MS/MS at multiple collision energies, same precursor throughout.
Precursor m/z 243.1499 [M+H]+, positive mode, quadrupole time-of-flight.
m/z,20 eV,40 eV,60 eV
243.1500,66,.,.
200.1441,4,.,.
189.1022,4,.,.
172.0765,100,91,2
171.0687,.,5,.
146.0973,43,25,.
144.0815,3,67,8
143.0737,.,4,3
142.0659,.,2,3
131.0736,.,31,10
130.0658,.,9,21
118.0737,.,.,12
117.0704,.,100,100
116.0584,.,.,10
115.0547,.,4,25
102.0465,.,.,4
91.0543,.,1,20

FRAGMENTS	172.0765 C11H10NO+, 146.0973 C10H12N+, 144.0815 C10H10N+, 131.0736 C9H9N+, 130.0658 C9H8N+, 115.0547 C9H7+
FORMULA	C15H18N2O
SMILES	c1(C)ccc2[nH]c(C(=O)NCC3CC3)cc2c1C
NAME	N-(cyclopropylmethyl)-4,5-dimethyl-1H-indole-2-carboxamide
